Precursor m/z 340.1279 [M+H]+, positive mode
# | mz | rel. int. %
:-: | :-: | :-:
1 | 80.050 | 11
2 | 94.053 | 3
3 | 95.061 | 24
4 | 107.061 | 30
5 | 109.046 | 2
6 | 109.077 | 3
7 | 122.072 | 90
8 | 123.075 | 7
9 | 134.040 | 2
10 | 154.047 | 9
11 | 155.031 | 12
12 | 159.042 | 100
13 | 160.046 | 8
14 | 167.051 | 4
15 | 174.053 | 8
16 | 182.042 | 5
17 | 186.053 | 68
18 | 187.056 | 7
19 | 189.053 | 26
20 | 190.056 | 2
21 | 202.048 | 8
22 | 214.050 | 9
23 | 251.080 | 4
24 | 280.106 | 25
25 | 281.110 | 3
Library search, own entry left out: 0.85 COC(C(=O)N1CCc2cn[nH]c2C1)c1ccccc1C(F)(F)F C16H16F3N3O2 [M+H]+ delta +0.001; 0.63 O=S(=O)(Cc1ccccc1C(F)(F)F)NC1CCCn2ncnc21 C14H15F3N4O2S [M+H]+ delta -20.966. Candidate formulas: C13H26ClN3OS2 (+0.1 ppm), C10H21N5O6S (-1.9 ppm), C15H21ClF3NO2 (-2.0 ppm), C16H16F3N3O2 (+3.4 ppm); 62 CHNOPSFCl formulas within 10 ppm. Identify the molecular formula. C16H16F3N3O2. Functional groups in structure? amide; methoxy; benzene ring; imidazole; trifluoromethyl. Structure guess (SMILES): O=C(C(OC)c1ccccc1C(F)(F)F)N1CCc2nc[nH]c2C1. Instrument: Bruker timsTOF Pro 2. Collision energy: 40 eV. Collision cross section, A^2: 178.2.
